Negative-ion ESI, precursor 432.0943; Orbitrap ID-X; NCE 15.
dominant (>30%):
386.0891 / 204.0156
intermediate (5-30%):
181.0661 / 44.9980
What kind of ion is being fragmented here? [M+HCOO]-
Suggest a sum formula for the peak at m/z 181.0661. C13H9O-
Q: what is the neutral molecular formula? C20H21NO3S2
Contained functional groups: amide; alcohol; thioether; benzene ring
Structure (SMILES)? O=C(NCC1(O)CSCCSC1)C1c2ccccc2Oc2ccccc21
Give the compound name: N-[(6-hydroxy-1,4-dithiepan-6-yl)methyl]-9H-xanthene-9-carboxamide
